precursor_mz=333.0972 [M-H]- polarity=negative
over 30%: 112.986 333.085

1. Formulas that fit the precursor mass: C8H15ClF4N8 (+0.1 ppm), C11H25ClFN2O2PS (-0.6 ppm), C16H13F3N4O (+1.0 ppm), C15H20F2O4S (-1.7 ppm); 42 CHNOPSFCl formulas within 5 ppm
2. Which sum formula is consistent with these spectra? C16H13F3N4O
3. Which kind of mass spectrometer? Orbitrap ID-X
4. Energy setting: NCE 20%
